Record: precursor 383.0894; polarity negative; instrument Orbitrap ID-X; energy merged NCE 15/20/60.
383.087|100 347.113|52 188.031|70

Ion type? [M+Cl]-
What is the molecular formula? C17H15F3N4O
Top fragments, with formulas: 347.113 C17H14F3N4O-
Candidate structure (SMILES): Cn1c(CCNC(=O)c2ccc(C(F)(F)F)cc2)nc2cccnc21
Library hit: N-(2-{3-METHYL-3H-IMIDAZO[4,5-B]PYRIDIN-2-YL}ETHYL)-4-(TRIFLUOROMETHYL)BENZAMIDE
